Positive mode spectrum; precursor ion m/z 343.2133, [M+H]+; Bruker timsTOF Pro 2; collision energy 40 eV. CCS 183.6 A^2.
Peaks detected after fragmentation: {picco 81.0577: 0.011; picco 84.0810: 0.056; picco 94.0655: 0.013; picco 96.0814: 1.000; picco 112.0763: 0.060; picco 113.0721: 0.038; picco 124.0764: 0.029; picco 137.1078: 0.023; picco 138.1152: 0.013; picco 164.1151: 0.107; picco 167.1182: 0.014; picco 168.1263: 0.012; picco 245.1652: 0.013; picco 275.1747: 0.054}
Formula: C19H26N4O2
Smiles: Cc1cccc(OCCNC(=O)CN2CCCC2Cn2cccn2)c1
